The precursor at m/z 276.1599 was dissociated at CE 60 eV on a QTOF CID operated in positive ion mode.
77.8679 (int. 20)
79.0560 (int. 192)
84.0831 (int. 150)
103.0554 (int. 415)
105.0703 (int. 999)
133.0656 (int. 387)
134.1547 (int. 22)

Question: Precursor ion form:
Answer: [M+H]+
Question: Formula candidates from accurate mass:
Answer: C16H21NO3 (+1.7 ppm), C14H23F2NS (+2.5 ppm), C9H18FN7O2 (+7.4 ppm); 9 CHNOPSFCl formulas within 10 ppm
Question: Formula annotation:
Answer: C16H21NO3
Question: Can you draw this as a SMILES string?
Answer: O=C(CC1CCOc2ccccc21)N1CCCC1CO
